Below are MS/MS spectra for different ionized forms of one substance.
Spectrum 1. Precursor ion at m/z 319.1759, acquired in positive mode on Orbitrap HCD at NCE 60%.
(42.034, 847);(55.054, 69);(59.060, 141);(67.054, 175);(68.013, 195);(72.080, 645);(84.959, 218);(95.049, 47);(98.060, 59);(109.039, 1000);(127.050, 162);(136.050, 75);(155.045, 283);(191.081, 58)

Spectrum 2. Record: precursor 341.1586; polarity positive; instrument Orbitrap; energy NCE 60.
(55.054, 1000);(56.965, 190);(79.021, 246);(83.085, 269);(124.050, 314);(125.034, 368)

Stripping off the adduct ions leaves 318.1686 from 319.1759 as [M+H]+; 318.1694 from 341.1586 as [M+Na]+.
Q: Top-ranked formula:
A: C16H22N4O3
Q: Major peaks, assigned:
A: from the [M+Na]+ precursor, 125.034 C5H5N2O2+; 124.050 C5H6N3O+; 55.054 C4H7+
Q: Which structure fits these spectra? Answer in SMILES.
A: COc1cc(C(=O)N2CCCC(C(=O)N3CCCC3)C2)ncn1
